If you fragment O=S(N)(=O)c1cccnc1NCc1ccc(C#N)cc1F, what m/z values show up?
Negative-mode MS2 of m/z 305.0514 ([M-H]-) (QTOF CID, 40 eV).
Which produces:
> 30 %: 79.9817 [H2NO2S-]; 93.0462 [C5H5N2-]; 100.0199; 120.0256 [C7H3FN-]; 157.0080 [C5H5N2O2S-]; 192.0571. 5–30 %: 61.9706 [NOS-]; 77.9657 [NO2S-]; 78.9737 [HNO2S-]; 117.0460; 142.0416; 167.0616; 194.0722; 204.0566 [C13H6N3-]; 205.0635 [C13H7N3-]; 206.0715 [C13H8N3-].
CCS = 167.0
